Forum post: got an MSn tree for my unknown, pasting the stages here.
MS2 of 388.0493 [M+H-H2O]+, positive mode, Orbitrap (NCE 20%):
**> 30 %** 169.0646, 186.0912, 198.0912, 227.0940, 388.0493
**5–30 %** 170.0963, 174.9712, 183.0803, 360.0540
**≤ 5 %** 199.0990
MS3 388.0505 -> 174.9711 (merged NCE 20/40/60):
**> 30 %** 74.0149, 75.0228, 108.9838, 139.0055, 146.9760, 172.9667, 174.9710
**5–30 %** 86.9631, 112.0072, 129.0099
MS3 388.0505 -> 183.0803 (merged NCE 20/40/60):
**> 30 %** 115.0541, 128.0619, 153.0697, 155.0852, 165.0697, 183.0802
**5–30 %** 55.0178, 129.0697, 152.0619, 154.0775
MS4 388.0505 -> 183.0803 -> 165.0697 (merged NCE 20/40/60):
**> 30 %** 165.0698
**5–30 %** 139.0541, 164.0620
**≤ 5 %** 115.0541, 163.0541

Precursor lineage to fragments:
C20H16Cl2NO3+ -(C13H11NO2)-> C7H5Cl2O+
{"formula": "C20H17Cl2NO4", "smiles": "O=C(COc1ccc(Cl)cc1Cl)NCC(O)c1ccc(-c2ccco2)cc1"}
